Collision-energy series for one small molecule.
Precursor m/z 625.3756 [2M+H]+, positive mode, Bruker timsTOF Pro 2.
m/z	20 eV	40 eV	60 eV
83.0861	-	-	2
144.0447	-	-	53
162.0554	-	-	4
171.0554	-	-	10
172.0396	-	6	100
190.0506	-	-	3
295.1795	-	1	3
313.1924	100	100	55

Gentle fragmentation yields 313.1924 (C19H25N2O2+) as the main ion, while stronger fragmentation makes 172.0396 (C10H6NO2+) the main ion.
Write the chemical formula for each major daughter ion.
313.1924 C19H25N2O2+; 172.0396 C10H6NO2+; 144.0447 C9H6NO+
Based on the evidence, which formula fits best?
C19H24N2O2
Compound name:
N-(3-cyclohexylpropyl)-1-oxo-1,2-dihydroisoquinoline-3-carboxamide
Inferred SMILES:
C1CCCC(CCCNC(=O)c2cc3ccccc3c(=O)[nH]2)C1
